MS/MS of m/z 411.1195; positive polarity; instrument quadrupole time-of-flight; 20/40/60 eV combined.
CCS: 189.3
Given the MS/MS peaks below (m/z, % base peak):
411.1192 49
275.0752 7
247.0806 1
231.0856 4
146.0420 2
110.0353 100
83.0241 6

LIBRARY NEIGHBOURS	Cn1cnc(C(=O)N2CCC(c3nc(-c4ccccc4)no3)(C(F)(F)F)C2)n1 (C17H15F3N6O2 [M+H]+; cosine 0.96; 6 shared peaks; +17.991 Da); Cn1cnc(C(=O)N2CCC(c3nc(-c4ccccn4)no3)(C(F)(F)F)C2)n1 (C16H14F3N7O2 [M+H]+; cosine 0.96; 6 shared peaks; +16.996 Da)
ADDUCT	[M+H]+
CANDIDATE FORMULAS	C17H14F4N6O2 (+1.9 ppm), C11H24F2N4O6S2 (+4.1 ppm), C15H26ClF3O5S (-4.7 ppm), C15H30ClF2O2PS2 (+9.9 ppm); 220 CHNOPSFCl formulas within 10 ppm
FORMULA	C17H14F4N6O2
GROUPS	amide; benzene ring; pyrrolidine; trifluoromethyl; aryl fluoride
SMILES	Cn1cnc(C(=O)N2CCC(c3nc(-c4cccc(F)c4)no3)(C(F)(F)F)C2)n1
